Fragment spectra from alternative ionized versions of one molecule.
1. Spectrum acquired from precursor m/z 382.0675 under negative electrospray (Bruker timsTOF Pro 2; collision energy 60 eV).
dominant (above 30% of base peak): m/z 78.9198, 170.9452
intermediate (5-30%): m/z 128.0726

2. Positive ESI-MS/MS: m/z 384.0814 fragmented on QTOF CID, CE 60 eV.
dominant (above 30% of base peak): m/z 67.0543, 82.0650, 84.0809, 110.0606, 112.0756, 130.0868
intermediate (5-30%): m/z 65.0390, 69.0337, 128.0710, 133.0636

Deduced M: 383.0748 from 382.0675 as [M-H]-; 383.0741 from 384.0814 as [M+H]+.
Write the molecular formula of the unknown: C17H22BrNO4. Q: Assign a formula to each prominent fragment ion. from the [M+H]+ precursor, 130.0868 C6H12NO2+; 112.0756 C6H10NO+; 110.0606 C6H8NO+; 84.0809 C5H10N+; 67.0543 C5H7+. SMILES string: CC(C)C(Oc1ccccc1Br)C(=O)N1CCC(C(=O)O)CC1.
